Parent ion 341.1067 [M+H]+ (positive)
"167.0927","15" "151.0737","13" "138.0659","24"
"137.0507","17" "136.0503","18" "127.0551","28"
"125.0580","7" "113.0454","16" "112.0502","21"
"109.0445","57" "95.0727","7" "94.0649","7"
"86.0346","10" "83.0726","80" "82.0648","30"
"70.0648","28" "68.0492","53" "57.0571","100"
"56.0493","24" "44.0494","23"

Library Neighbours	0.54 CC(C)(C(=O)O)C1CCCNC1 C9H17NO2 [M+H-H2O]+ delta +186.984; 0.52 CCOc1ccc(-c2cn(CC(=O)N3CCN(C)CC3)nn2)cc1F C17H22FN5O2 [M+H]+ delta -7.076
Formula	C14H17FN4O3S
Fragments	138.0659 C6H8N3O+; 109.0445 C7H6F+; 83.0726 C5H9N+; 82.0648 C5H8N+; 70.0648 C4H8N+; 68.0492 C4H6N+; 57.0571 C3H7N+; 56.0493 C3H6N+
Groups	sulfonamide; benzene ring; piperidine; aryl fluoride
Smiles	Cc1cc(F)cc(S(=O)(=O)N2CCCC(c3n[nH]c(=O)[nH]3)C2)c1
Instrument	Orbitrap ID-X
Collision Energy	NCE 60
